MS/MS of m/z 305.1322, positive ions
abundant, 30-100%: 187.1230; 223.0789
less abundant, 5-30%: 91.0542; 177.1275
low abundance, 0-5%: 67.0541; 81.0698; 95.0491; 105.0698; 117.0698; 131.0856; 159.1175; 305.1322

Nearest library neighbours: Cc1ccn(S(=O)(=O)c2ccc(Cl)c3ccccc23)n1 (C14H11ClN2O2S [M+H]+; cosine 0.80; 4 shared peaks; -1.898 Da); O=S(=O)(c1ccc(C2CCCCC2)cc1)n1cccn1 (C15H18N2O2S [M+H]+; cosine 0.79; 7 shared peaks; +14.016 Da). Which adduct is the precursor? [M+H]+. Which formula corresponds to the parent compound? C16H20N2O2S. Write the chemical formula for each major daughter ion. 223.0789 C12H15O2S+, 117.0698 C9H9+, 91.0542 C7H7+. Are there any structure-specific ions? 91.0542 = benzyl/tropylium. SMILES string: Cc1ccn(S(=O)(=O)c2ccc(C3CCCCC3)cc2)n1. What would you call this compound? 1-[(4-cyclohexylphenyl)sulfonyl]-3-methylpyrazole. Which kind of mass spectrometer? Orbitrap ID-X. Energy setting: 30% (normalized).
